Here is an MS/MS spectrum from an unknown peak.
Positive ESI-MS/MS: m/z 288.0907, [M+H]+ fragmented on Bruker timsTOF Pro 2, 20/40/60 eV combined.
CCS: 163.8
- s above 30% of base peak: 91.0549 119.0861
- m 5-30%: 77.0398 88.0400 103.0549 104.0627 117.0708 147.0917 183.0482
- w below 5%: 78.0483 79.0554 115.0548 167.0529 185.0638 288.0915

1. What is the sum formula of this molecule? C12H17NO5S
2. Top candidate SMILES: Cc1cc(C)c(S(=O)(=O)NCC(O)C(=O)O)c(C)c1
